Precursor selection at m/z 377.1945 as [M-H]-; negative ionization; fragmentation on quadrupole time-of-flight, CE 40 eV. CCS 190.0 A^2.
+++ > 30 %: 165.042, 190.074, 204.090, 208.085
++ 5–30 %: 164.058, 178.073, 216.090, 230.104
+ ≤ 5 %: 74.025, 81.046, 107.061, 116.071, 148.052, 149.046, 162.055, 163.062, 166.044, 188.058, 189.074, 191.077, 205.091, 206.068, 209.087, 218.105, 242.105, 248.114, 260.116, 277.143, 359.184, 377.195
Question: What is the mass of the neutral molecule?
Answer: 378.2016
Question: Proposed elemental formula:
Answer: C17H26N6O4
Question: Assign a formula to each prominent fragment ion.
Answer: 208.085 C8H10N5O2-, 204.090 C9H10N5O-, 190.074 C8H8N5O-
Question: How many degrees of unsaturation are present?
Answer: 8
Question: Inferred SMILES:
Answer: CC(C)OCC(=O)NCC1(C)CN(c2nc3c(cnn3C)c(=O)[nH]2)CCO1
